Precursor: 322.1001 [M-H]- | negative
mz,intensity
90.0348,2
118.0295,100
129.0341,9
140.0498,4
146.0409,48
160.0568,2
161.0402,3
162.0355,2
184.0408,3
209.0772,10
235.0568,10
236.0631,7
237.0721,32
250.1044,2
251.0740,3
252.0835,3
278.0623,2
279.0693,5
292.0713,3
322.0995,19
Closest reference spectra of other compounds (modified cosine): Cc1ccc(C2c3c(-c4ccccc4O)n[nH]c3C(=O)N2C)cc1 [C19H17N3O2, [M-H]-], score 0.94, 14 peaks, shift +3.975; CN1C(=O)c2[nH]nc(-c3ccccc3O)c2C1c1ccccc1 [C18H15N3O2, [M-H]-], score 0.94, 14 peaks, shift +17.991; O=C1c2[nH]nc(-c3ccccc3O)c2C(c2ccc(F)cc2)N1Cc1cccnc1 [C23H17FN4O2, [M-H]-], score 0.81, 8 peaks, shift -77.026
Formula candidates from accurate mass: C18H14FN3O2 (+1.1 ppm), C13H17F4N3S (-1.7 ppm), C10H18FN5O4S (+3.2 ppm), C14H20ClF2NO3 (-8.1 ppm), C10H21ClF3N3OS (+8.6 ppm); 52 CHNOPSFCl formulas within 10 ppm
Assigned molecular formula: C18H14FN3O2
Q: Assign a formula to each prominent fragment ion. 279.0693 C17H10FNO2-, 252.0835 C16H11FNO-, 251.0740 C16H10FNO-, 146.0409 C9H5FN-, 129.0341 C9H5O-
DBE: 13
What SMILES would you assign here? C1(=O)c2[nH]nc(-c3ccccc3O)c2C(c2ccc(F)cc2)N1C
Instrument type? Bruker timsTOF Pro 2
Collision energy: 40 eV
CCS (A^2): 172.7
